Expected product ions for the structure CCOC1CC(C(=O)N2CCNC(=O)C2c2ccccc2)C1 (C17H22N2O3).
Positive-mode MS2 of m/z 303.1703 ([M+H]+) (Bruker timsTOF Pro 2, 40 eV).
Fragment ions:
TALL, >30%: 91.0550, 98.0610, 124.0764, 131.0860, 170.1181
MEDIUM, 5-30%: 81.0343, 99.0563, 105.0710, 106.0661, 129.0707, 146.0607, 149.1083, 157.0768, 172.0765, 175.0877, 185.0718, 186.0925, 187.0860, 215.0832
